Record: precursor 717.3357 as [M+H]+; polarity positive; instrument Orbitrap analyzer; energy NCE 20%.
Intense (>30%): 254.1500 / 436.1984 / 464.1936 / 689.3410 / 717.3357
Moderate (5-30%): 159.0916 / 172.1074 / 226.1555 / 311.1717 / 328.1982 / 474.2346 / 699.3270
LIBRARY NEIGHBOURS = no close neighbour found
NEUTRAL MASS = 716.3282
FORMULA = C36H44N8O8
FRAGMENTS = 699.3270 C36H43N8O7+; 689.3410 C35H45N8O7+; 159.0916 C10H11N2+
CLASS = Carboxylic acids and derivatives / Amino acids, peptides, and analogues
NAME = Cyclo(glycyltryptophylprolylglycylvalylglycyltyrosyl)
SMILES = CC(C)C1NC(=O)CNC(=O)C2CCCN2C(=O)C(Cc2c[nH]c3ccccc23)NC(=O)CNC(=O)C(Cc2ccc(O)cc2)NC(=O)CNC1=O
